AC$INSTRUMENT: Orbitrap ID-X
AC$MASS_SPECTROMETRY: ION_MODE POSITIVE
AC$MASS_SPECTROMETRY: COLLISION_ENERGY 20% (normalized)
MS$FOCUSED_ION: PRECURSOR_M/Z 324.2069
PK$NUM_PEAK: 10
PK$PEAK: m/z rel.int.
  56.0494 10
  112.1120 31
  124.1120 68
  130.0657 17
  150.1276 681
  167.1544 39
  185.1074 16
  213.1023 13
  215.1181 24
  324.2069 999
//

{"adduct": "[M+H]+", "formula": "C20H25N3O", "fragments": "167.1544 C10H19N2+, 150.1276 C10H16N+, 124.1120 C8H14N+", "groups": "amide, tertiary amine, benzene ring, indole, pyrrolidine", "smiles": "O=C(Cc1c[nH]c2ccccc12)N1CC(N2CC3CCCC3C2)C1"}
